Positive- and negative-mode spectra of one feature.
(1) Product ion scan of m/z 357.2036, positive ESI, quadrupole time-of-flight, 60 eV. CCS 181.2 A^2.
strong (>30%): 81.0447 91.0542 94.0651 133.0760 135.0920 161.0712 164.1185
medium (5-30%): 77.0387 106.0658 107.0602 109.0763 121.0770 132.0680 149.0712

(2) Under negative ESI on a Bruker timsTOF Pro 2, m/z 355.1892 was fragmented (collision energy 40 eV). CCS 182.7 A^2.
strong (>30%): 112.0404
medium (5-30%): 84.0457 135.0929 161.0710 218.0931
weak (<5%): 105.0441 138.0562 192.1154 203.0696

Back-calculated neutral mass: 356.1963 from 357.2036 as [M+H]+, 356.1965 from 355.1892 as [M-H]-.
Q: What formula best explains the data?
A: C18H24N6O2
Q: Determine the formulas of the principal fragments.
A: from the [M-H]- precursor, 218.0931 C11H12N3O2-, 161.0710 C9H9N2O-, 135.0929 C8H11N2-, 112.0404 C5H6NO2-, 84.0457 C4H6NO-
Q: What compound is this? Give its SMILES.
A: N1(C2CC2)C(=O)CC(C(=O)N(C)Cc2cc[nH]n2)C1c1cnn(C)c1C
